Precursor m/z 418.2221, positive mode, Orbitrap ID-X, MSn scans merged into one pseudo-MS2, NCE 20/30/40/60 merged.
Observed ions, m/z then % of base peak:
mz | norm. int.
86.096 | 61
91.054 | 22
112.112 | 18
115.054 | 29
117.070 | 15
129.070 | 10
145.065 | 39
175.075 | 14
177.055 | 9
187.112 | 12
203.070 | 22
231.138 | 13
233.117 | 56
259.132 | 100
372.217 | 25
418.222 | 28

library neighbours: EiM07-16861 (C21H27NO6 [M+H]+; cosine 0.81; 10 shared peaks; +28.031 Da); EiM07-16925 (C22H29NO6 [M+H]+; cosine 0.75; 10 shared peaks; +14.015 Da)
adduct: [M+H]+
neutral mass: 417.2151
formula: C23H31NO6
fragments: 372.217 C22H30NO4+, 259.132 C16H19O3+, 233.117 C14H17O3+, 203.070 C12H11O3+, 145.065 C10H9O+, 115.054 C9H7+, 112.112 C7H14N+, 86.096 C5H12N+
diagnostic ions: 86.096 = leucine/isoleucine immonium
smiles: CCCCc1cc(=O)oc2c(C)c(OC(C)C(=O)NC(CC(C)C)C(=O)O)ccc12
name: EiM07-16987
